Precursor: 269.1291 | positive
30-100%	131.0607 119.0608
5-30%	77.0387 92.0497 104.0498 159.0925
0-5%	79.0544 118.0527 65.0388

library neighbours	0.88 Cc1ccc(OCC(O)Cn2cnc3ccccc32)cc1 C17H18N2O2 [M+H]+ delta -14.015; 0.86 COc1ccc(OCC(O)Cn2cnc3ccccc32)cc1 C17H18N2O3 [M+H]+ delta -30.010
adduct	[M+H]+
formula	C16H16N2O2
fragments	131.0607 C8H7N2+; 119.0608 C7H7N2+; 77.0387 C6H5+
diagnostic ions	77.0387 = phenyl
rdbe	10
smiles	OC(COc1ccccc1)Cn1cnc2ccccc21
instrument	Bruker timsTOF Pro 2
collision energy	60 eV
ccs	162.4
